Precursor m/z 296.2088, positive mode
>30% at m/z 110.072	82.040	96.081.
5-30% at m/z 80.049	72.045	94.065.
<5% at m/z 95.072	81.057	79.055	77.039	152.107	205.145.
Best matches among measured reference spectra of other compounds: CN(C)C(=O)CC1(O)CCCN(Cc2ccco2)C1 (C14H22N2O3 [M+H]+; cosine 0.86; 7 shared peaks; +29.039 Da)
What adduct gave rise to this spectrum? [M+H]+
Neutral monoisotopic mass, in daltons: 295.2008
Composition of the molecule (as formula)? C14H25N5O2
Which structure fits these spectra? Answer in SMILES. CCn1ncc(CN2CCCC(O)(CC(=O)N(C)C)C2)n1
Instrument: Bruker timsTOF Pro 2
CE: 60 eV
Collision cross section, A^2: 169.8
